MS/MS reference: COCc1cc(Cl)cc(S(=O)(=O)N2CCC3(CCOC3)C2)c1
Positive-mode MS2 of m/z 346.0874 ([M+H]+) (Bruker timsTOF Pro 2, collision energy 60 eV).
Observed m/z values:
77.0395 / 7, 79.0546 / 6, 80.0500 / 8, 82.0656 / 21, 89.0390 / 20, 91.0550 / 37, 95.0499 / 19, 96.0811 / 9, 99.0006 / 6, 105.0347 / 14, 110.0735 / 8, 115.0550 / 24, 116.0624 / 25, 123.0007 / 100, 125.0161 / 20, 144.0577 / 42, 155.0258 / 8
Collision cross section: 178.6
